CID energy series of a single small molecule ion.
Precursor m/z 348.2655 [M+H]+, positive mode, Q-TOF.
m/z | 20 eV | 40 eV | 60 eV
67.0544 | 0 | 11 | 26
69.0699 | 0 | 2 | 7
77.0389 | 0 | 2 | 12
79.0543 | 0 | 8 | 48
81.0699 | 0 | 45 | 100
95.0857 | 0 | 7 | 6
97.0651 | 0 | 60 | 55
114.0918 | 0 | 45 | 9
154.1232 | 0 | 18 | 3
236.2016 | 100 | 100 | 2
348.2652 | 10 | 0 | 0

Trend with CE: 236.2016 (C15H26NO+) dominant early, 81.0699 (C6H9+) dominant late.
1. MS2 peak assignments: 236.2016 C15H26NO+, 154.1232 C9H16NO+, 114.0918 C6H12NO+, 97.0651 C6H9O+, 81.0699 C6H9+, 79.0543 C6H7+, 77.0389 C6H5+, 67.0544 C5H7+
2. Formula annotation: C20H33N3O2
3. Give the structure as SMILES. C1CC(C(NC2CCCC(C3CC3)C2)c2nc(C(C)C)no2)CCO1
4. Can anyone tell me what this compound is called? 3-cyclopropyl-N-[(oxan-4-yl)[3-(propan-2-yl)-1,2,4-oxadiazol-5-yl]methyl]cyclohexan-1-amine
